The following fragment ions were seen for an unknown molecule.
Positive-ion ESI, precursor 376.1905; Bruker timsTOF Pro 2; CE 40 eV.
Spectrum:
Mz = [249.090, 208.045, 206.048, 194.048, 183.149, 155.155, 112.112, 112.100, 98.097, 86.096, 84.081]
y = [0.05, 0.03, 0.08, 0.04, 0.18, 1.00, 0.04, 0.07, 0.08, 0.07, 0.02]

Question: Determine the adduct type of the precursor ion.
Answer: [M+H]+
Question: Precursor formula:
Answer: C19H27ClN5O+
Question: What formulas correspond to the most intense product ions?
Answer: 206.048 C10H9ClN3+, 183.149 C10H19N2O+, 155.155 C9H19N2+, 112.100 C6H12N2+, 98.097 C6H12N+
Question: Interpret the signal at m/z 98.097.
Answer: C6H12N+
Question: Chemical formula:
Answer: C19H26ClN5O
Question: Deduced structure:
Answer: CC(C)CN1CCN(Cc2nnc(-c3ccc(Cl)cc3)n2C)C(C)C1=O
